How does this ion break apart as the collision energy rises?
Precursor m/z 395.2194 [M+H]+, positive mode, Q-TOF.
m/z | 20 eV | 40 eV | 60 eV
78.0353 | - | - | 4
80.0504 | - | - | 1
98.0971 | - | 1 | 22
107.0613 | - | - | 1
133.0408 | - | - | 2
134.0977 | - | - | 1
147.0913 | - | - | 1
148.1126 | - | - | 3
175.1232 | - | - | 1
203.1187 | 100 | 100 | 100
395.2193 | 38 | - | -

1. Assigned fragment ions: 203.1187 C12H15N2O+, 98.0971 C6H12N+
2. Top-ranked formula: C21H26N6O2
3. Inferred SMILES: CC1CCN(c2ccc(C(=O)Nc3cccnc3N3CCNC(=O)C3)cn2)CC1
